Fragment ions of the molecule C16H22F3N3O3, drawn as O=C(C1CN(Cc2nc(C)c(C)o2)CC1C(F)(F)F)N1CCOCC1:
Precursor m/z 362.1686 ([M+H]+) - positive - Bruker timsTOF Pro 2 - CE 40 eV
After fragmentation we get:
# m/z (Th)	RA
100.0767	6
110.0608	100
130.0471	8
136.0570	5
166.0481	6
180.0636	5
224.0903	7
245.1099	4
253.1157	8
265.1162	60
